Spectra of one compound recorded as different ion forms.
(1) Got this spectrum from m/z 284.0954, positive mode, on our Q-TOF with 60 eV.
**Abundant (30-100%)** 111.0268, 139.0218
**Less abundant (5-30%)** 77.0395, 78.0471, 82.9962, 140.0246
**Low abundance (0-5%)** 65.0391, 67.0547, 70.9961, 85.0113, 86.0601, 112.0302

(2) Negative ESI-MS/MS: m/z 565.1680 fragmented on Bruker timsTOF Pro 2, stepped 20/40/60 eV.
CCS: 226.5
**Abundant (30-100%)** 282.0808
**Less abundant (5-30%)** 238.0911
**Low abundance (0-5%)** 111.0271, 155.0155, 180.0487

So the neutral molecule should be 283.0881 from 284.0954 as [M+H]+; 283.0876 from 565.1680 as [2M-H]-.
Formula	C13H17NO4S
Fragments	from the [M+H]+ precursor, 139.0218 C7H7OS+, 111.0268 C6H7S+, 67.0547 C5H7+
Smiles	Cc1scc(C(=O)N2CCOCC2CC(=O)O)c1C
